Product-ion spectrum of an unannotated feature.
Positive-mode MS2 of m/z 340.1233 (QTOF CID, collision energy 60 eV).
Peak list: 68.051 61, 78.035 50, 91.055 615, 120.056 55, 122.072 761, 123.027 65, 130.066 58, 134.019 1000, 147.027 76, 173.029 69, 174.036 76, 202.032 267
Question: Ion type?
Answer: [M+H]+
Question: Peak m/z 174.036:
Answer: C10H8NS+
Question: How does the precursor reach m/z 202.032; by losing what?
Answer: C6H10N4
Question: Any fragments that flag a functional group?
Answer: 91.055 = benzyl/tropylium
Question: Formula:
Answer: C17H17N5OS
Question: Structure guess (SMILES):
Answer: c1ccccc1Cc1nc(C(=O)NC2CCCn3ncnc32)cs1
